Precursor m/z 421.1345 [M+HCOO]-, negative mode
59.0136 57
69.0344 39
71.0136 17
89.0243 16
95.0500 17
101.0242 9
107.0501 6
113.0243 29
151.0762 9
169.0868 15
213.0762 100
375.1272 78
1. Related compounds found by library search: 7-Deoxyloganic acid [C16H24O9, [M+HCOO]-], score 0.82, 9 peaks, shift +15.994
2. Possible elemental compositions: C11H25ClN4O8 (+0.5 ppm), C18H21FN4O2S (-1.7 ppm), C16H24O10 (-1.7 ppm), C12H29ClN4O3S2 (-1.8 ppm); 58 CHNOPSFCl formulas within 5 ppm
3. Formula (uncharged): C16H24O10
4. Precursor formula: C17H25O12-
5. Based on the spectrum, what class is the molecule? Terpene glycosides
6. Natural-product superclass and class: Terpenoids > Monoterpenoids
7. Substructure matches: carboxylic acid, alcohol, glycoside
8. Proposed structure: O(C1OC(CO)C(O)C(O)C1O)C1OC=C(C(=O)O)C2CC(O)C(C)C12
9. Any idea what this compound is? Loganic acid
10. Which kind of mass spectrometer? Orbitrap ID-X, MSn scans merged into one pseudo-MS2
11. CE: merged NCE 15/20/40/60
